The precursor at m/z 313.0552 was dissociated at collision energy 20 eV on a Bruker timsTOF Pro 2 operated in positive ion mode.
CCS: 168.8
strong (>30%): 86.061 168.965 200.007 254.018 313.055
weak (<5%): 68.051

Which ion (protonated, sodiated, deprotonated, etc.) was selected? [M+H]+
Formula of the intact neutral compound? C13H17BrN2O2
Best-matching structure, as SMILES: CN(Cc1ccc(Br)cc1)C(=O)C1CC(O)CN1
